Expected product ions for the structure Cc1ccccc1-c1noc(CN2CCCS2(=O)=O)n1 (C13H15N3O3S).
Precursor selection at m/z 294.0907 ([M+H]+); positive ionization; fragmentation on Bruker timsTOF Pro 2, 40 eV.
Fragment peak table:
70.066 114 C4H8N+; 116.050 29; 133.077 38 C8H9N2+; 134.028 1000 C4H8NO2S+; 145.077 96 C9H9N2+; 174.103 26 C10H12N3+; 202.135 30 C12H16N3+
CCS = 163.0
